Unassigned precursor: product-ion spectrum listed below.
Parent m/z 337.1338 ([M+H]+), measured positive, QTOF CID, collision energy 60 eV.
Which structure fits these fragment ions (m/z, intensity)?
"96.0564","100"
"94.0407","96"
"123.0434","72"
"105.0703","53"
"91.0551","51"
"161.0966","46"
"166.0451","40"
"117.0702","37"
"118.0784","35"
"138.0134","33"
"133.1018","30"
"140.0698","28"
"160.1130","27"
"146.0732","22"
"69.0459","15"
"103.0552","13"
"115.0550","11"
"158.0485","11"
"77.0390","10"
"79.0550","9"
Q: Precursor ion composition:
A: C15H21N4O3S+
Q: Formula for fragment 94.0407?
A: C4H4N3+
Q: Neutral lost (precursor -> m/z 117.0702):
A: C6H12N4O3S
Q: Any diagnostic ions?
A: 77.0390 = phenyl
Q: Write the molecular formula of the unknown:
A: C15H20N4O3S
Q: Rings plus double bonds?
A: 8
Q: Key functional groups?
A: amide, aniline nitrogen, sulfonamide, benzene ring, pyrazole
Q: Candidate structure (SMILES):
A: Cn1cc(NS(=O)(=O)c2ccc(C(C)(C)C)cc2)c(C(N)=O)n1
